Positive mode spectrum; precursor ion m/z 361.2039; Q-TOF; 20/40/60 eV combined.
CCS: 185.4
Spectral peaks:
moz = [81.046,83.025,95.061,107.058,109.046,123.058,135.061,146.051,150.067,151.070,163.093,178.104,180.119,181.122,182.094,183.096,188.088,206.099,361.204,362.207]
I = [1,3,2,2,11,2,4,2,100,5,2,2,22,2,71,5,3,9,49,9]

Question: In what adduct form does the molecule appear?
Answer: [M+H]+
Question: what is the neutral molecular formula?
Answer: C19H25FN4O2
Question: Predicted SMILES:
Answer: Cn1nc(CCOC)cc1NC(=O)N1CCCC1Cc1cccc(F)c1
